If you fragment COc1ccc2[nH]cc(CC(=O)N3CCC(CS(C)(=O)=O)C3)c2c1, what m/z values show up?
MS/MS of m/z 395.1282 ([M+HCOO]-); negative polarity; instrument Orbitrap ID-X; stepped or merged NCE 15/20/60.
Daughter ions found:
mz,intensity,formula
349.1224,100,C17H21N2O4S-
144.0452,62,C9H6NO-
78.9856,20,CH3O2S-
44.9978,11,
63.9621,8,O2S-
334.0996,5,C16H18N2O4S-
255.1138,3,C15H15N2O2-
